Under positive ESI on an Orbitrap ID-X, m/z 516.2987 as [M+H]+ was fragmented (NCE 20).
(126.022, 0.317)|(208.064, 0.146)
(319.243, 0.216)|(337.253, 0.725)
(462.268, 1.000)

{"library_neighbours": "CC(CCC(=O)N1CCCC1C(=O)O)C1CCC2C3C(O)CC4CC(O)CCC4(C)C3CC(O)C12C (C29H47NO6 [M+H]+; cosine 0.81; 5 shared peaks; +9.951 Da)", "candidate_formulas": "C26H45NO7S (-0.5 ppm), C30H37F4N3 (-1.8 ppm), C23H46FNO8S (-2.7 ppm); 73 CHNOPSFCl formulas within 5 ppm", "formula": "C26H45NO7S", "np_class": "Terpenoids / Steroids / Cholane steroids", "smiles": "CC(CCC(=O)NCCS(=O)(=O)O)C1CCC2C3C(O)CC4CC(O)CCC4(C)C3CC(O)C12C"}
